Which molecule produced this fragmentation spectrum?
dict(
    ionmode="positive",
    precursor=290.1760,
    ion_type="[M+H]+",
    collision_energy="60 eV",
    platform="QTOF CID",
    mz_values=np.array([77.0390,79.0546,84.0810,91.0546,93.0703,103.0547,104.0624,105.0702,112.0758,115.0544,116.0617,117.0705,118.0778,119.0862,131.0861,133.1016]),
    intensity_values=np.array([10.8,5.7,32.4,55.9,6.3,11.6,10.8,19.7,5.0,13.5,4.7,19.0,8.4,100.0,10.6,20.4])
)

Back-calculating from [M+H]+, 290.1760 - 1.0073 yields a neutral mass of 289.1687 Da.
Formula: C17H23NO3, +3.2 ppm, RDBE 7 (one of 12 candidates at 10 ppm).
Product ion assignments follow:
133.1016 C10H13+, loss of C7H11NO3
119.0862 C9H11+, loss of C8H13NO3
117.0705 C9H9+, loss of C8H15NO3
115.0544 C9H7+, loss of C8H17NO3
105.0702 C8H9+, loss of C9H15NO3
91.0546 C7H7+, loss of C10H17NO3; benzyl/tropylium
84.0810 C5H10N+, loss of C12H14O3; tetrahydropyridinium (piperidine type)
Our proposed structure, Cc1cc(C)cc(CCC(=O)N2CCCC(C(=O)O)C2)c1, matches the formula C17H23NO3.
